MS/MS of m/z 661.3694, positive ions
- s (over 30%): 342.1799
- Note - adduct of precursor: [2M+Na]+
- Which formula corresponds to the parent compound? C17H25N3O3
- Parent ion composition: C34H50N6NaO6+
- Exercise: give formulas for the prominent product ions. 342.1799 C17H25N3NaO3+
- Rings/DBs: 7
- Instrument: Bruker timsTOF Pro 2
- Energy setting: stepped 20/40/60 eV
- Collision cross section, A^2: 257.5
